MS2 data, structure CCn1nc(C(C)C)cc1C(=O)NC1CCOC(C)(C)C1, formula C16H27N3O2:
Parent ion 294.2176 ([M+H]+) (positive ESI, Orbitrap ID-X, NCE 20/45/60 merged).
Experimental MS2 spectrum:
{"mz": [294.2177, 178.0976, 155.0814, 137.0708, 109.0394, 95.0853, 55.0540], "intensity": [100, 8, 62, 17, 7, 8, 12]}
